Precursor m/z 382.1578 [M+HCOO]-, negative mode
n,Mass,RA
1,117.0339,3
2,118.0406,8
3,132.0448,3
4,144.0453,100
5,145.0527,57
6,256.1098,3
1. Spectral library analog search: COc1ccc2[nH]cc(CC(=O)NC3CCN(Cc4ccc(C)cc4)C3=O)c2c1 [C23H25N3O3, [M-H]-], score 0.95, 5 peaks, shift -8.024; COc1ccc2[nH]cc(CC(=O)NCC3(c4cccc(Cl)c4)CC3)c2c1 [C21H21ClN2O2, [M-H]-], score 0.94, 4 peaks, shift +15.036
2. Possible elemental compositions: C12H22ClF2N7 (+0.8 ppm), C17H21F2N3O2 (-1.7 ppm), C19H25ClFNO (-3.8 ppm), C16H26ClF2NO2 (-7.2 ppm), C13H25FN3O4P (+8.7 ppm); 37 CHNOPSFCl formulas within 10 ppm
3. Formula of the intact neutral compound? C17H21F2N3O2
4. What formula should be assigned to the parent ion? C18H22F2N3O4-
5. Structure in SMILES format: COc1ccc2[nH]cc(CC(=O)NC3CCN(CC(F)F)C3)c2c1
6. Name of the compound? N-[1-(2,2-difluoroethyl)pyrrolidin-3-yl]-2-(5-methoxy-1H-indol-3-yl)acetamide
7. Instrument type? Bruker timsTOF Pro 2
8. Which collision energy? 60 eV
9. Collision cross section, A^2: 258.5
